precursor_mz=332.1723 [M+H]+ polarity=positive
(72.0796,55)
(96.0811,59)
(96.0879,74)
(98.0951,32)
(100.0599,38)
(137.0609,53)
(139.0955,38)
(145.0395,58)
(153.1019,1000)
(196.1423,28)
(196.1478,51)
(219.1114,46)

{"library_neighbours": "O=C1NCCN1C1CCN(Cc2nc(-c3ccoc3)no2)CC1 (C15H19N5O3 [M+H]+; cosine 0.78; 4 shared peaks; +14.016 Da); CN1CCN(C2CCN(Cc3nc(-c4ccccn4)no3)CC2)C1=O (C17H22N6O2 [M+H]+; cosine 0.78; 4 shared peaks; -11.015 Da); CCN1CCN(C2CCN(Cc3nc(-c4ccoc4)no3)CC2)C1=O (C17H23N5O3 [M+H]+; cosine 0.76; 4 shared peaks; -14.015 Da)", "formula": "C16H21N5O3", "fragments": "153.1019 C8H13N2O+; 145.0395 C8H5N2O+; 98.0951 C6H12N+; 96.0811 C6H10N+; 72.0796 C4H10N+", "name": "1-(1-{[3-(furan-3-yl)-1,2,4-oxadiazol-5-yl]methyl}piperidin-4-yl)-3-methylimidazolidin-2-one", "smiles": "CN1CCN(C2CCN(Cc3nc(-c4ccoc4)no3)CC2)C1=O", "instrument": "Bruker timsTOF Pro 2", "collision_energy": "40 eV", "ccs": "179.3"}
